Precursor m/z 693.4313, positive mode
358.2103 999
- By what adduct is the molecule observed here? [2M+Na]+
- Exact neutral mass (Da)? 335.2209
- Proposed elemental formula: C18H29N3O3
- Top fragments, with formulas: 358.2103 C18H29N3NaO3+
- Instrument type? Bruker timsTOF Pro 2
- Collision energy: 60 eV
- CCS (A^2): 259.8
